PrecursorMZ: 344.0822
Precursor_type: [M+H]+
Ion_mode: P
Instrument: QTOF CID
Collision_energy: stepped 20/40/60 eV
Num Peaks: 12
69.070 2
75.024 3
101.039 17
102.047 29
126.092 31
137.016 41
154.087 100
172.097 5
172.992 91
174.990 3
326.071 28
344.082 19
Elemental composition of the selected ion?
C16H20Cl2NO3+
Assign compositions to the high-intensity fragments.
326.071 C16H18Cl2NO2+; 172.992 C8H7Cl2+; 172.097 C8H14NO3+; 154.087 C8H12NO2+; 137.016 C8H6Cl+; 126.092 C7H12NO+; 102.047 C8H6+; 101.039 C8H5+
Interpret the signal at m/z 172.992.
C8H7Cl2+
Assigned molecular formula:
C16H19Cl2NO3
What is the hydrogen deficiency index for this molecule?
7
Give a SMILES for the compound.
CC(c1ccc(Cl)c(Cl)c1)N(C)C(=O)C1CCC(C(=O)O)C1
